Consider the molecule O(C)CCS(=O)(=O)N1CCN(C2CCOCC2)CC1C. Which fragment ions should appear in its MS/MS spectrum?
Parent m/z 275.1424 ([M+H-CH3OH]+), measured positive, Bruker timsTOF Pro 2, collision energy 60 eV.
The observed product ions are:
68.0504		0.15
70.0643		0.23
84.0811		1.00
89.0429		0.16
97.0746		0.17
106.0654		0.22
127.0163		0.46
Ion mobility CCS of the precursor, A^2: 160.6
